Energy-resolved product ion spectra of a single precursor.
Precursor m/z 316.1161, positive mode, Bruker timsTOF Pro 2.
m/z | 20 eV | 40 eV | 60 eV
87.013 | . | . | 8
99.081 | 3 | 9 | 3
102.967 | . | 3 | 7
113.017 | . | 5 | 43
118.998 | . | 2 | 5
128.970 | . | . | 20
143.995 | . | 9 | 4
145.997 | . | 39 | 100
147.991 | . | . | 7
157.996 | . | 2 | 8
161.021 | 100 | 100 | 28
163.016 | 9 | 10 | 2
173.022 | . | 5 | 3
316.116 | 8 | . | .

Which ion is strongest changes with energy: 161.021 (C5H9N2S2+) at the low end, 145.997 (C4H6N2S2+) at the high end.
- Which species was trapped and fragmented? [M+H]+
- Determine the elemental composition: C13H21N3O2S2
- Please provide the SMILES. CSc1sc(NC(=O)CNC(=O)CC(C)(C)C)nc1C
